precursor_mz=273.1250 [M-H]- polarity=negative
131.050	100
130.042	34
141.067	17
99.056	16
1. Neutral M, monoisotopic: 274.1317
2. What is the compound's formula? C15H18N2O3
3. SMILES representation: CC(=O)N1CC(C(=O)NC2CCc3c(O)cccc32)C1
4. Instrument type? Bruker timsTOF Pro 2
5. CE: 40 eV
